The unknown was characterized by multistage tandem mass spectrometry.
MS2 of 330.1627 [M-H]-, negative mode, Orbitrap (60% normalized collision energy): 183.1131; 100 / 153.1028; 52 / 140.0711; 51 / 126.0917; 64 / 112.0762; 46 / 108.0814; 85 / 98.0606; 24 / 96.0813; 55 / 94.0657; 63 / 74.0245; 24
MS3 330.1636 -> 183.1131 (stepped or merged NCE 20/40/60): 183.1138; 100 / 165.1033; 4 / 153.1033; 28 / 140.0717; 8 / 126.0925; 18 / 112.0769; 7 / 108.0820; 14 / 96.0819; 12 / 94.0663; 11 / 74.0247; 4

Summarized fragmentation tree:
C15H22F2N3O3- -(C6H7F2NO)-> C9H15N2O2-
FORMULA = C15H23F2N3O3
NAME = rac-(3aR,7aR)-N2-(3,3-difluorocyclopentyl)-N7a-methyl-octahydropyrano[3,4-c]pyrrole-2,7a-dicarboxamide
SMILES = CNC(=O)C12CCOCC1CN(C(=O)NC1CCC(F)(F)C1)C2
